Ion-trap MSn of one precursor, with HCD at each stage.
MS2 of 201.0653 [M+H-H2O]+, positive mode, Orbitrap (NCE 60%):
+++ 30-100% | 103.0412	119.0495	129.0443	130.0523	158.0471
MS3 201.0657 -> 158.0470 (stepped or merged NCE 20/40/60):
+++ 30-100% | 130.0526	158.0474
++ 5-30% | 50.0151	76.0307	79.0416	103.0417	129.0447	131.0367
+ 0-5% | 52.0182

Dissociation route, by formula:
C11H9N2O2+ -(C2H3O)-> C9H6N2O+
formula: C11H10N2O3
smiles: c12ccccc1c(=O)n(C)nc2CC(=O)O
